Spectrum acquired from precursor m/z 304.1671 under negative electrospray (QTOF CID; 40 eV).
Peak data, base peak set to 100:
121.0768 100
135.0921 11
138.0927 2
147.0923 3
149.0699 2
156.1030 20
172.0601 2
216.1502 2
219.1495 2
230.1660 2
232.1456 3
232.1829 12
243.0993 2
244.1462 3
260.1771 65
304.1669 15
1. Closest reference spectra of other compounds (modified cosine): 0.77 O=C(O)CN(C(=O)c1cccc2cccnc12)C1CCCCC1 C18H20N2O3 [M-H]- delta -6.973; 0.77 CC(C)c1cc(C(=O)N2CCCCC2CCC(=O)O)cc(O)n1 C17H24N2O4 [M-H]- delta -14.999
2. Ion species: [M-H]-
3. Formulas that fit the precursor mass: C16H23N3O3 (+1.4 ppm), C13H24FN3O4 (-2.3 ppm), C16H26ClF2N (+7.2 ppm), C16H23F4N (-7.5 ppm); 15 CHNOPSFCl formulas within 10 ppm
4. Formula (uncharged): C16H23N3O3
5. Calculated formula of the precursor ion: C16H22N3O3-
6. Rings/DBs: 7
7. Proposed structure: Cc1nc(C)c(C(=O)N2CCCC(CCC(=O)O)C2)nc1C
